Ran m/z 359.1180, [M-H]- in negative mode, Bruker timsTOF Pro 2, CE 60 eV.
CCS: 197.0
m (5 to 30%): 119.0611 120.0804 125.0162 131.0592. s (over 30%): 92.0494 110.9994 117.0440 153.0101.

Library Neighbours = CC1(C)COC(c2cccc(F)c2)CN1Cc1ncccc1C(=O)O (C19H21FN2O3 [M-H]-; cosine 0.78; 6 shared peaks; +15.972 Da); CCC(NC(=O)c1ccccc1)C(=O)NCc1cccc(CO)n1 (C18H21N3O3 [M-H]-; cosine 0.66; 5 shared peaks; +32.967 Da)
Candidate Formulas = C11H21N8O2PS (+1.9 ppm), C19H21ClN2O3 (+3.3 ppm), C15H19F3N4OS (+5.9 ppm), C9H25ClN8OS2 (-7.9 ppm); 98 CHNOPSFCl formulas within 10 ppm
Formula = C19H21ClN2O3
Fragments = 125.0162 C7H6Cl-; 119.0611 C7H7N2-; 117.0440 C7H5N2-; 110.9994 C6H4Cl-; 92.0494 C6H6N-
Smiles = c1ccnc(CN2CC(c3cccc(Cl)c3)OCC2(C)C)c1C(=O)O
